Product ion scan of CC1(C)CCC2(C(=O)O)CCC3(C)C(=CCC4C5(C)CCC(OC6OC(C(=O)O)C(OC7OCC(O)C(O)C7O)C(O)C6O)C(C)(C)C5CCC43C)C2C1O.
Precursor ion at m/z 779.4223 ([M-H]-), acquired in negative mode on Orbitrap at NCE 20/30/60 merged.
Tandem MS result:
TALL: 59.0135 [C2H3O2-], 71.0135 [C3H3O2-], 85.0291 [C4H5O2-], 89.0241 [C3H5O3-] | MEDIUM: 95.0136 [C5H3O2-], 101.0242 [C4H5O3-], 113.0241 [C5H5O3-], 129.0190 [C5H5O4-], 131.0347 [C5H7O4-], 149.0450 [C5H9O5-], 157.0141 [C6H5O5-], 585.3783 [C35H53O7-], 629.3702 [C36H53O9-], 779.4169 [C41H63O14-] | SHORT: 57.0342 [C3H5O-], 112.0162 [C5H4O3-]
